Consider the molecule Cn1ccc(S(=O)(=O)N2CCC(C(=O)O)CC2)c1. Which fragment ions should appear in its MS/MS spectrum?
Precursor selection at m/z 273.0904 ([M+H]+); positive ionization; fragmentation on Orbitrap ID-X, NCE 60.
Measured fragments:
42.0337:51[C2H4N+]  53.0383:31[C4H5+]  56.0492:29[C3H6N+]  80.0491:216[C5H6N+]  82.0647:48[C5H8N+]  84.0804:63[C5H10N+]  96.0440:1000[C5H6NO+]  112.0753:21[C6H10NO+]  144.0111:118[C5H6NO2S+]
